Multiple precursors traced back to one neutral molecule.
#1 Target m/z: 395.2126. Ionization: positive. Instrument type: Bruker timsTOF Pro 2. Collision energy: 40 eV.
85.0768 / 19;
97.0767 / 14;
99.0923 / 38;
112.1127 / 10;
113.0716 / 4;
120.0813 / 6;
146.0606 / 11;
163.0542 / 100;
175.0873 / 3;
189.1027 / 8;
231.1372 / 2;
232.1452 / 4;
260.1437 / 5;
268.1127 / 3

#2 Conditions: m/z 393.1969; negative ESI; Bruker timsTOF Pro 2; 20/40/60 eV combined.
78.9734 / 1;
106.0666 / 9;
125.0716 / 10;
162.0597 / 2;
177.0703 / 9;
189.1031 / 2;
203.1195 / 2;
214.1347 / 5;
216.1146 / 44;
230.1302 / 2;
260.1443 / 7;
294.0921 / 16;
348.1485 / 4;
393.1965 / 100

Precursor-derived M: 394.2053 from 395.2126 as [M+H]+, 394.2042 from 393.1969 as [M-H]-.
Q: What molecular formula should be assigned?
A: C19H30N4O3S
Q: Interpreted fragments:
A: from the [M+H]+ precursor, 189.1027 C11H13N2O+; 146.0606 C9H8NO+; 99.0923 C5H11N2+; 97.0767 C5H9N2+; 85.0768 C4H9N2+
Q: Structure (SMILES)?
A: S(=O)(=O)(N1CCCCCC1)N1CCN(CC(=O)Nc2cccc(C)c2)CC1
